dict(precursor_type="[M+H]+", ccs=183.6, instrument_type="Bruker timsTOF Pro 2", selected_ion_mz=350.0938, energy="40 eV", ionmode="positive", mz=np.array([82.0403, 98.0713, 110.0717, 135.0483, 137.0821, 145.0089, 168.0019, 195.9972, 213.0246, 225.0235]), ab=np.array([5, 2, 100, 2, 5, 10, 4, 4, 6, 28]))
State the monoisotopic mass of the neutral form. 349.0854. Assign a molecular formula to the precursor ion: C14H14ClFN7O+. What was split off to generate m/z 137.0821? C8H5ClFN3O. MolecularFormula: C14H13ClFN7O. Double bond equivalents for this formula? 11. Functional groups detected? amide; benzene ring; aryl fluoride; aryl chloride. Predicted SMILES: Cn1ncnc1CCNC(=O)c1cn(-c2cccc(Cl)c2F)nn1.
